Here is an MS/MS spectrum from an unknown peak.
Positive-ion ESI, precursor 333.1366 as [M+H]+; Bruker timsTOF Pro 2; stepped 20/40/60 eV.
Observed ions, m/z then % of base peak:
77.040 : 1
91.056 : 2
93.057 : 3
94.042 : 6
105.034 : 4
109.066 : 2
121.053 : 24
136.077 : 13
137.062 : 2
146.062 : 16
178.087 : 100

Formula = C18H21ClN2O2
Smiles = COc1ccc(CNCc2ccc(C)c(Cl)c2)cc1NC(C)=O
